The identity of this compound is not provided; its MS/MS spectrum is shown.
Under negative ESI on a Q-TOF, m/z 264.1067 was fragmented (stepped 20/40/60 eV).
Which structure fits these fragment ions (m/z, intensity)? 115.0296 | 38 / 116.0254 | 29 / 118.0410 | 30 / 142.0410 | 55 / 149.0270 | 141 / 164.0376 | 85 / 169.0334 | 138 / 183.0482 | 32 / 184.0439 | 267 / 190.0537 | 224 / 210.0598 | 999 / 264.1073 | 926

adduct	[M-H]-
precursor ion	C12H12F2N5-
fragments	210.0598 C8H6F2N5-; 190.0537 C8H5FN5-; 184.0439 C6H4F2N5-
formula	C12H13F2N5
smiles	FC(F)c1nnc2ccc(NC3CC=CCC3)nn12
